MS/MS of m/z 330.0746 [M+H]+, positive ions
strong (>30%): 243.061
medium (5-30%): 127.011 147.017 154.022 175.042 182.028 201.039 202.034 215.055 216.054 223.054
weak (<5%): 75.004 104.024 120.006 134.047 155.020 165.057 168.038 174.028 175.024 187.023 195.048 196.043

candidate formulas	C11H10F3N7S (+0.8 ppm), C11H21FNO3PS2 (-3.4 ppm), C8H17ClFN7S2 (+4.2 ppm), C18H16ClNOS (+9.8 ppm); 80 CHNOPSFCl formulas within 10 ppm
formula	C11H10F3N7S
smiles	CCn1c(C)nnc1Sc1cc(C(F)(F)F)nc2ncnn12
name	4-ethyl-3-methyl-5-{[5-(trifluoromethyl)-[1,2,4]triazolo[1,5-a]pyrimidin-7-yl]sulfanyl}-4H-1,2,4-triazole
instrument	Bruker timsTOF Pro 2
collision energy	40 eV
ccs	168.9
